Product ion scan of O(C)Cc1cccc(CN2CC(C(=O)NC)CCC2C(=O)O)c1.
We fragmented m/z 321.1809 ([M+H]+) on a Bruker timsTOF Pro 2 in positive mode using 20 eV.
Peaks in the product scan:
{105.0704, 26} [C8H9+]; {128.0709, 3} [C6H10NO2+]; {135.0810, 23} [C9H11O+]; {232.1339, 9} [C14H18NO2+]; {260.1288, 6} [C15H18NO3+]; {262.1444, 2} [C15H20NO3+]; {275.1764, 25} [C16H23N2O2+]; {289.1557, 30} [C16H21N2O3+]; {321.1814, 100} [C17H25N2O4+]
